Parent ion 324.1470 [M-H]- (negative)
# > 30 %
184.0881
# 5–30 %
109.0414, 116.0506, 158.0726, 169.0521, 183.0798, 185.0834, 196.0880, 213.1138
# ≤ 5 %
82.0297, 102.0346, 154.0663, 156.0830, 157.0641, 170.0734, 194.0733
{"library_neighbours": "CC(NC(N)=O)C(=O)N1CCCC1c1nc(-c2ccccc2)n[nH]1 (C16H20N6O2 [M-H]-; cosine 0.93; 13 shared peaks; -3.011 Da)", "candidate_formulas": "C17H19N5O2 (+1.2 ppm), C12H20ClN9 (+3.9 ppm), C12H25FN3O4P (-7.4 ppm); 30 CHNOPSFCl formulas within 10 ppm", "formula": "C17H19N5O2", "groups": "amide; lactam; benzene ring; pyrrolidine", "smiles": "O=C1CCC(C(=O)N2CCCC2c2nc(-c3ccccc3)n[nH]2)N1", "instrument": "Bruker timsTOF Pro 2", "collision_energy": "60 eV", "ccs": "181.4"}
